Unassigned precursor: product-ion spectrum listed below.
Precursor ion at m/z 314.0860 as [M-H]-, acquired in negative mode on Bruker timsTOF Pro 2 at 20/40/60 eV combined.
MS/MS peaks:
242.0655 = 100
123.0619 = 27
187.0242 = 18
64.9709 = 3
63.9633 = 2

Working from [M-H]-: M = 314.0860 + 1.0073 = 315.0933 Da.
49 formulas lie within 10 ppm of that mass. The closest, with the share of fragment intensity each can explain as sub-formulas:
C14H18FNO4S -2.5 ppm, 100%
C12H17F4NO2S +5.3 ppm, 100%
C10H14FN7O2S +6.0 ppm, 100%
Coverage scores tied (C14H18FNO4S, C12H17F4NO2S); formula set to C14H18FNO4S (-2.5 ppm, RDBE 6).
Fragments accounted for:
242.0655 C11H13FNO2S-, loss of C3H4O2
187.0242 C8H8FO2S-, loss of C6H9NO2
123.0619 C8H8F-, loss of C6H9NO4S
64.9709 HO2S-, loss of C14H16FNO2
Fragment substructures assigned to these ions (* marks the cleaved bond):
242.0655 *N(C1CC1)S(=O)(=O)c1c(C)cc(F)cc1C
187.0242 *S(=O)(=O)c1c(C)cc(F)cc1C
123.0619 *c1c(C)cc(F)cc1C
Top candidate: 3-(N-cyclopropyl-4-fluoro-2,6-dimethylbenzenesulfonamido)propanoic acid, C14H18FNO4S, SMILES Cc1cc(F)cc(C)c1S(=O)(=O)N(CCC(=O)O)C1CC1
